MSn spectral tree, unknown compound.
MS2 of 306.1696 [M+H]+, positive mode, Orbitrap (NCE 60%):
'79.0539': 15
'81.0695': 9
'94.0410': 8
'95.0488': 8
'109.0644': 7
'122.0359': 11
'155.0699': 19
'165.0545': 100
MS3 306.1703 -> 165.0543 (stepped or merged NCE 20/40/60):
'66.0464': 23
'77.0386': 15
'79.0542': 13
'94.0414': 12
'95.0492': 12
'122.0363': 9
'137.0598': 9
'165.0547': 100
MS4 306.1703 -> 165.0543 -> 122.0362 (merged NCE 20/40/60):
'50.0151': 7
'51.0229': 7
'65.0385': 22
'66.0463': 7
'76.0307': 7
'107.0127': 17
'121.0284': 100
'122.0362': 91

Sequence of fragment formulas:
C17H24NO4+ -(C8H15NO)-> C9H9O3+ -(C2H3O)-> C7H6O2+
Formula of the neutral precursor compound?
C17H23NO4
2D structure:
COc1ccc(C(=O)N2CCOC3CCCCC32)cc1OC
